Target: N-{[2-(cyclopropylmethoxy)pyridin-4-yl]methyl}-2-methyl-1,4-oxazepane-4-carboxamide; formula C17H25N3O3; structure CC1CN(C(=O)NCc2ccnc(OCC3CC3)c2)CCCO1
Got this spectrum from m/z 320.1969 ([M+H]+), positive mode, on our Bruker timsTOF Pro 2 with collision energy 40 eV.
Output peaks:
{"peaks": {"72.0812": [18, "C4H10N+"], "84.0447": [4, "C4H6NO+"], "98.0968": [20, "C6H12N+"], "114.0914": [3, "C6H12NO+"], "116.1074": [100, "C6H14NO+"], "142.0871": [4, "C7H12NO2+"], "151.0511": [46, "C7H7N2O2+"], "266.1506": [6, "C13H20N3O3+"]}}
Collision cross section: 176.5
